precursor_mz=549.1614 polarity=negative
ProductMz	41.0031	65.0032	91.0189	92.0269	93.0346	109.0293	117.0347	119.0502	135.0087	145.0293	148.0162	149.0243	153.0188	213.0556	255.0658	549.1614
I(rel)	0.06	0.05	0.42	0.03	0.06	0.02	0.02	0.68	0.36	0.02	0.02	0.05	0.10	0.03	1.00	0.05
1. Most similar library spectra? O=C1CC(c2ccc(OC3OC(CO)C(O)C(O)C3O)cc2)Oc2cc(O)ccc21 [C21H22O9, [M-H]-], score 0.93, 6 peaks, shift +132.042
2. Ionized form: [M-H]-
3. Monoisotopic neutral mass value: 550.1686
4. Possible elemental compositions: C26H30O13 (+0.1 ppm), C21H32F5N2O5PS (-0.5 ppm), C33H28Cl2N4 (-0.8 ppm), C24H36Cl2F4O3S (-2.1 ppm), C29H28F2N4OS2 (+2.6 ppm); 316 CHNOPSFCl formulas within 5 ppm
5. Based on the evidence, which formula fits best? C26H30O13
6. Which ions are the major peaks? 255.0658 C15H11O4-, 153.0188 C7H5O4-, 135.0087 C7H3O3-, 119.0502 C8H7O-, 93.0346 C6H5O-, 91.0189 C6H3O-, 65.0032 C4HO-, 41.0031 C2HO-
7. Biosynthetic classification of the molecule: Shikimates and Phenylpropanoids; Flavonoids; Chalcones
8. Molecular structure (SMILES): O=C(C=Cc1ccc(O)cc1)c1ccc(OC2OC(CO)C(O)C(O)C2OC2OCC(O)(CO)C2O)cc1O
9. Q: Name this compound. Licraside
10. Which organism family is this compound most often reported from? Fabaceae
11. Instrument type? Orbitrap ID-X, MSn scans merged into one pseudo-MS2
12. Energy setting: NCE 20/40/45/60 merged
